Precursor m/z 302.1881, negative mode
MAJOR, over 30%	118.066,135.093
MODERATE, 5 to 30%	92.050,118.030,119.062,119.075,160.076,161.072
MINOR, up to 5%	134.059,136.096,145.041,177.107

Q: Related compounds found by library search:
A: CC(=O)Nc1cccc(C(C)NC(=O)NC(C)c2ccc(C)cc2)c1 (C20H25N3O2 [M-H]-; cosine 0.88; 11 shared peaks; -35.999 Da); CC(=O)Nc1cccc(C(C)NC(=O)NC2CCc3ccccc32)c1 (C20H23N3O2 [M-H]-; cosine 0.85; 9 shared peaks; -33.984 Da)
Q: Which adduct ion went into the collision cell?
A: [M-H]-
Q: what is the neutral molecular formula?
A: C17H25N3O2
Q: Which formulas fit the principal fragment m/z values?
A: 160.076 C10H10NO-, 135.093 C8H11N2-, 118.066 C8H8N-
Q: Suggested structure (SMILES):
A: CC(=O)Nc1cccc(C(C)NC(=O)NC2CCCCC2)c1
Q: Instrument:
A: Bruker timsTOF Pro 2
Q: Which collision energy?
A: 60 eV
Q: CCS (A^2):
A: 175.4
